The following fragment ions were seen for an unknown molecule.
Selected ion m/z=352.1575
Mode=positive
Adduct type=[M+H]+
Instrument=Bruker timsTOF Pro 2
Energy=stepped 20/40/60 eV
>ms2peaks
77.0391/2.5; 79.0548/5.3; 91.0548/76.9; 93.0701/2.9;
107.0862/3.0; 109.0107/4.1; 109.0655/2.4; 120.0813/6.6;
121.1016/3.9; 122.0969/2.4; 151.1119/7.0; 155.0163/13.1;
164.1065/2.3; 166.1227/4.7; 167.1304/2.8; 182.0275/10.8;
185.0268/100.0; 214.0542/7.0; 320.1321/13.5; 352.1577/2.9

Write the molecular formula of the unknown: C18H25NO4S
Translate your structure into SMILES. COCc1ccccc1S(=O)(=O)N1CC2(CCOCC2)C1C1CC1
